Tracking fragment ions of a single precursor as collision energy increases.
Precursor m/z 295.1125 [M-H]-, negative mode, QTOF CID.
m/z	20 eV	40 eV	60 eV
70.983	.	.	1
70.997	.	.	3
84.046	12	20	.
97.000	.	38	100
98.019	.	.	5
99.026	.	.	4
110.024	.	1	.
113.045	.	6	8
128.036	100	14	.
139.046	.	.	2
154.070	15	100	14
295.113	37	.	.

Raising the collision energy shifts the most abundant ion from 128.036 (C5H6NO3-) to 97.000 (C4H3NS-).
Question: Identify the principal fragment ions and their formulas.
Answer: 154.070 C8H12NS-, 128.036 C5H6NO3-, 97.000 C4H3NS-, 84.046 C4H6NO-
Question: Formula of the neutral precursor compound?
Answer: C14H20N2O3S
Question: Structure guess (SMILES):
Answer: CC(C)(C)c1csc(CCNC(=O)C2CC2C(=O)O)n1
Question: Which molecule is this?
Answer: 2-{[2-(4-tert-butyl-1,3-thiazol-2-yl)ethyl]carbamoyl}cyclopropane-1-carboxylic acid
